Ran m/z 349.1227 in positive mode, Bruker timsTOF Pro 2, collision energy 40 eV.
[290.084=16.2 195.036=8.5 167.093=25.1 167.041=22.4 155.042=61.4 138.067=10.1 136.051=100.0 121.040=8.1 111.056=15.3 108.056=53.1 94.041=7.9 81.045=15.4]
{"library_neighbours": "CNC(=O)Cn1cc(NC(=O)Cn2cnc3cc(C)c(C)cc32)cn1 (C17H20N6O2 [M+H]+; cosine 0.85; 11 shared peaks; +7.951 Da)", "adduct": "[M+H]+", "candidate_formulas": "C15H14F2N6O2 (+2.3 ppm), C11H21N6O3PS (+6.0 ppm), C14H24N2O4S2 (-6.7 ppm); 95 CHNOPSFCl formulas within 10 ppm", "formula": "C15H14F2N6O2", "precursor_ion": "C15H15F2N6O2+", "fragments": "290.084 C13H10F2N5O+, 167.093 C7H11N4O+, 167.041 C8H5F2N2+, 155.042 C7H5F2N2+, 136.051 C6H6N3O+, 111.056 C5H7N2O+, 108.056 C5H6N3+, 81.045 C4H5N2+", "groups": "amide; benzene ring; imidazole; pyrazole; aryl fluoride", "smiles": "CNC(=O)Cn1cc(NC(=O)Cn2cnc3cc(F)c(F)cc32)cn1"}
